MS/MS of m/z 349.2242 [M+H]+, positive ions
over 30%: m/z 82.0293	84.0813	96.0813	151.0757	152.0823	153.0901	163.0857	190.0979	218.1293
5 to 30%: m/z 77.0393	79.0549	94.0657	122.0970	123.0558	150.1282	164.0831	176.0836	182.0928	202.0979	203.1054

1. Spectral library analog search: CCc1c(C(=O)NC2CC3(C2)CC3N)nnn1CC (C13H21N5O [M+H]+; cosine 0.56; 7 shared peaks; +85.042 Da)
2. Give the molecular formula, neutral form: C18H28N4O3
3. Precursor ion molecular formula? C18H29N4O3+
4. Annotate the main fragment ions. 218.1293 C12H16N3O+, 96.0813 C6H10N+, 84.0813 C5H10N+
5. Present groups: lactam; methoxy; piperidine; pyrimidine
6. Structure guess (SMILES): C1CCCC(=O)N1CC1CCN(c2cc(OC)nc(COC)n2)CC1
7. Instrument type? Bruker timsTOF Pro 2
8. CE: 60 eV
9. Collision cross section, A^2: 186.3
